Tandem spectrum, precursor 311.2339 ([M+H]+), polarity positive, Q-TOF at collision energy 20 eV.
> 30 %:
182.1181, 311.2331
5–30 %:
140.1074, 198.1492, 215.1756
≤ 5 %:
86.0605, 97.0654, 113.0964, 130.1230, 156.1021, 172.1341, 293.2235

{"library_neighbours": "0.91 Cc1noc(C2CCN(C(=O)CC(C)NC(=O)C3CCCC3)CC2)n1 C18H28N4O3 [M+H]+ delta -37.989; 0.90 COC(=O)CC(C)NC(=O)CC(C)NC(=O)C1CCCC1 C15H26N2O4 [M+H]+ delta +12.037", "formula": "C17H30N2O3", "smiles": "CC(CC(=O)NCC1(C)CCOCC1)NC(=O)C1CCCC1", "name": "3-(cyclopentylformamido)-N-[(4-methyloxan-4-yl)methyl]butanamide"}
